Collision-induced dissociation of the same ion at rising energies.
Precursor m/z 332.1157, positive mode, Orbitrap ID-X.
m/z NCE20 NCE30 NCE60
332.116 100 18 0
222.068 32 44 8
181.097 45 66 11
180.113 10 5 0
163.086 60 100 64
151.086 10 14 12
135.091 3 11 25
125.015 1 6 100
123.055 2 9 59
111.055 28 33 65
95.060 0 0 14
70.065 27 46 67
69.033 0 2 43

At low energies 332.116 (C17H19ClN3O2+) dominates the spectrum; 125.015 (C7H6Cl+) does so at high energies.
{"adduct": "[M+H]+", "fragments": "222.068 C12H13ClNO+; 163.086 C9H11N2O+; 151.086 C8H11N2O+; 135.091 C8H11N2+; 125.015 C7H6Cl+; 123.055 C6H7N2O+; 111.055 C5H7N2O+; 95.060 C5H7N2+", "formula": "C17H18ClN3O2", "smiles": "Cc1ccc(=O)n(CC2CN(C(=O)Cc3ccc(Cl)cc3)C2)n1"}
